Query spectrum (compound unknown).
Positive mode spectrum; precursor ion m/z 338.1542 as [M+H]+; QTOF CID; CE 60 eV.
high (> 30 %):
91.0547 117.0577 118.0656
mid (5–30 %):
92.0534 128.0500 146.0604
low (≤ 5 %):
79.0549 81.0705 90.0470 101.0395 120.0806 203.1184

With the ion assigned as [M+H]+, the free molecule has mass 338.1542 - 1.0073 = 337.1469.
Of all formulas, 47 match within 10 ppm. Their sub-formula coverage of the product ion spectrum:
C16H21ClFN5 -0.1 ppm, 97%
C14H17F2N7O +2.0 ppm, 97%
C16H23N3O3S +2.7 ppm, 100%
C14H20FN7S -4.7 ppm, 100%
C17H16FN7 +5.3 ppm, 97%
Coverage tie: C16H23N3O3S and C14H20FN7S. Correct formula C16H23N3O3S, mass error +2.7 ppm, RDBE 7.
Candidate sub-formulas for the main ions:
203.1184 C12H15N2O+, loss of C4H9NO2S
146.0604 C9H8NO+, loss of C7H16N2O2S
128.0500 C9H6N+, loss of C7H18N2O3S
118.0656 C8H8N+, loss of C8H16N2O3S
117.0577 C8H7N+, loss of C8H17N2O3S
92.0534 C3H10NS+, loss of C13H14N2O3
91.0547 C7H7+, loss of C9H17N3O3S
81.0705 C6H9+, loss of C10H15N3O3S
79.0549 C6H7+, loss of C10H17N3O3S
Fragment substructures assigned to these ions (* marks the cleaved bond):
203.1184 *CC(*)CNC(=O)C1CC1c1cccnc1
146.0604 *C(=O)C1CC1c1cccnc1
118.0656 *C1CC1c1cccnc1
117.0577 *C1CC1c1cccnc1
Pretty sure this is c1(C2CC2C(=O)NCC2CCCC2NS(C)(=O)=O)cccnc1 - formula checks out as C16H23N3O3S.
